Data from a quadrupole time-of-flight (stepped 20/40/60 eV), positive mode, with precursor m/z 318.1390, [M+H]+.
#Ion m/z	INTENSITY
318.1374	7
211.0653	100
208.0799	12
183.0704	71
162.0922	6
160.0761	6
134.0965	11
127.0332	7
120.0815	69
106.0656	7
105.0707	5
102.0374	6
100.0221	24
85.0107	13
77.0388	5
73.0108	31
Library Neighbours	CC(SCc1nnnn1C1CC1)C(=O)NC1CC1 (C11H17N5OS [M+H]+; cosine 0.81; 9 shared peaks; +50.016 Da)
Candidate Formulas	C16H25Cl2NO (+1.3 ppm), C15H19N5OS (+2.2 ppm), C9H24ClN5O3S (+9.1 ppm), C11H21F2NO7 (+9.8 ppm); 41 CHNOPSFCl formulas within 10 ppm
Formula	C15H19N5OS
Precursor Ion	C15H20N5OS+
Fragments	211.0653 C8H11N4OS+; 183.0704 C7H11N4S+; 120.0815 C8H10N+; 100.0221 C4H6NS+; 73.0108 C3H5S+
Name	2-{[(1-cyclopropyl-1H-1,2,3,4-tetrazol-5-yl)methyl]sulfanyl}-N-methyl-N-phenylpropanamide
Smiles	CC(SCc1nnnn1C1CC1)C(=O)N(C)c1ccccc1
